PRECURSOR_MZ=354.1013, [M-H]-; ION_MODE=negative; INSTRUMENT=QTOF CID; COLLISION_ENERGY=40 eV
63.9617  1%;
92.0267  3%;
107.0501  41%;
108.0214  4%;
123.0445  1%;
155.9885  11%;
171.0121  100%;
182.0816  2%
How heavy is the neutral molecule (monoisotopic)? 355.1090. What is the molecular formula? C16H21NO6S. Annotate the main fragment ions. 171.0121 C7H7O3S-, 155.9885 C6H4O3S-, 108.0214 C6H4O2-, 107.0501 C7H7O-. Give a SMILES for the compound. COc1ccc(S(=O)(=O)CC(C)C(=O)N2CCCC2C(=O)O)cc1.
